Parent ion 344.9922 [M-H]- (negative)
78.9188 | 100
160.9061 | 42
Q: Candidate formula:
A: C12H15BrN2O3S
Q: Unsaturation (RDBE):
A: 6
Q: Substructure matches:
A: amide; morpholine; thiophene; aryl bromide
Q: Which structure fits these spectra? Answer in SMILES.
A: O=C(NCCC(=O)N1CCOCC1)c1cc(Br)cs1
Q: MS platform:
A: Bruker timsTOF Pro 2
Q: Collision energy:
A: 60 eV
Q: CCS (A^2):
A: 171.3
